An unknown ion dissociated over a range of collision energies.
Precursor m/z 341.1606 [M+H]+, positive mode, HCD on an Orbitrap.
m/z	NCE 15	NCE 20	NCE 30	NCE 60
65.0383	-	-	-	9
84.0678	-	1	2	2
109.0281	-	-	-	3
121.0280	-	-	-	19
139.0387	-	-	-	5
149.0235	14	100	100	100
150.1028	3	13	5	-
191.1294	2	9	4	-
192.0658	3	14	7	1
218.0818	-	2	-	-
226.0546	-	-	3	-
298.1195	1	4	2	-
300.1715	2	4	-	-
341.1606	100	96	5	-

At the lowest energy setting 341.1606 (C18H21N4O3+) is the base peak; at the highest, 149.0235 (C8H5O3+) is.
What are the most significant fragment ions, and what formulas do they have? 192.0658 C10H10NO3+; 150.1028 C8H12N3+; 149.0235 C8H5O3+; 121.0280 C7H5O2+
MolecularFormula: C18H20N4O3
Tentative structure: Cc1cnc(CN2CCN(C(=O)c3ccc4c(c3)OCO4)CC2)nc1
